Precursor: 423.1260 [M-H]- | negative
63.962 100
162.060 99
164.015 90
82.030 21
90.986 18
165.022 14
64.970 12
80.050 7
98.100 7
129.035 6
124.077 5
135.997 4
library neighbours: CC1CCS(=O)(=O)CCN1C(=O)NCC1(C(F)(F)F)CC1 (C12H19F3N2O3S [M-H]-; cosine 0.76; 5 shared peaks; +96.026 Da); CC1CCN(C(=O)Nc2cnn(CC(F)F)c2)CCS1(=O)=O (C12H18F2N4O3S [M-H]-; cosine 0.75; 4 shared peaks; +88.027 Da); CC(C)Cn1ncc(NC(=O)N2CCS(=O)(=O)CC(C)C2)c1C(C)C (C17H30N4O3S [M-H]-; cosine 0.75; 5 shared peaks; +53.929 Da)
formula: C19H25ClN4O3S
fragments: 162.060 C6H12NO2S-; 82.030 C4H4NO-; 63.962 O2S-
smiles: CC1CN(C(=O)Nc2cnn(-c3ccc(Cl)cc3)c2C(C)C)CCS(=O)(=O)C1
instrument: Bruker timsTOF Pro 2
collision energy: 60 eV
ccs: 213.4
